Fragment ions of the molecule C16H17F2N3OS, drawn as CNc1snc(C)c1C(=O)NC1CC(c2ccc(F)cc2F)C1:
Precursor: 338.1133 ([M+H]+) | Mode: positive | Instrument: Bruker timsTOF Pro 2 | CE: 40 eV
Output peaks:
strong (>30%): 155.0282
medium (5-30%): 114.0015 127.0359 128.0171 167.0673
weak (<5%): 74.0069 82.0297 84.9752 86.0068 126.0015 147.0611 154.0443
